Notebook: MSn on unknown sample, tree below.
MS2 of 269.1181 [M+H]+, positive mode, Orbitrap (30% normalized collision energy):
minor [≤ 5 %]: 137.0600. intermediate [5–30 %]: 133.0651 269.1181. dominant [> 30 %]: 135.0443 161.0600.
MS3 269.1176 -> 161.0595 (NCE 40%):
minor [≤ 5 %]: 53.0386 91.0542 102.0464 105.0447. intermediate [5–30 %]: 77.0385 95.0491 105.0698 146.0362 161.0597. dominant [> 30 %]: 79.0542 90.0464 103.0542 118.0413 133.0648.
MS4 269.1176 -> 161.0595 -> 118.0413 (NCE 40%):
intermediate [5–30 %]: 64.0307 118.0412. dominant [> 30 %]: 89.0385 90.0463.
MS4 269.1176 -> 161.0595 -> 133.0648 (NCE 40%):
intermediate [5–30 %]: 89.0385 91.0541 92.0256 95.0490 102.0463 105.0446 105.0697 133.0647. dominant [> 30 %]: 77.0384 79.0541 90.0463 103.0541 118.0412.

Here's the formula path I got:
C17H17O3+ -(C7H8O)-> C10H9O2+ -(C2H3O)-> C8H6O+
C17H17O3+ -(C7H8O)-> C10H9O2+ -(CO)-> C9H9O+
{"formula": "C17H16O3", "class": "Chalcones and dihydrochalcones", "smiles": "c1cc(C=CC(=O)c2ccc(OC)cc2)ccc1OC", "name": "4,4'-Dimethoxychalcone"}
